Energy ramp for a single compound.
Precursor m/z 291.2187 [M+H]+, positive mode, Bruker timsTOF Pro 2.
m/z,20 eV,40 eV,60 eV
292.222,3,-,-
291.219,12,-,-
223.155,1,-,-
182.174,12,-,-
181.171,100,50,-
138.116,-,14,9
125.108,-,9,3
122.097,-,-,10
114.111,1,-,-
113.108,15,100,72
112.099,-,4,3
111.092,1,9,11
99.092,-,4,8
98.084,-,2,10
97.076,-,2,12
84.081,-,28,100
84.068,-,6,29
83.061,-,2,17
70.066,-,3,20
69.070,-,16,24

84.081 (C5H10N+) becomes the base peak at high energy, while 181.171 (C11H21N2+) holds that role at low energy.
- Determine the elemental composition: C16H26N4O
- Enter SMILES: CC(C)=CCN1CCN(C(C)c2nc(C3CC3)no2)CC1
